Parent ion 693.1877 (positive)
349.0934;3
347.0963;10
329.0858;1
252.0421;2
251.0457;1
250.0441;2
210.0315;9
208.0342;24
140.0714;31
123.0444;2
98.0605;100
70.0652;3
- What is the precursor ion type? [2M+H]+
- Neutral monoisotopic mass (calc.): 346.0896
- Give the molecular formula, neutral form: C15H17ClF2N2O3
- RDBE: 7
- Functional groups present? amide, lactam, benzene ring, aryl chloride
- Proposed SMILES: O=C(CC1CCCC(=O)N1)Nc1ccc(Cl)cc1OCC(F)F
- Instrument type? Bruker timsTOF Pro 2
- Collision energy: 60 eV
- CCS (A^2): 245.1
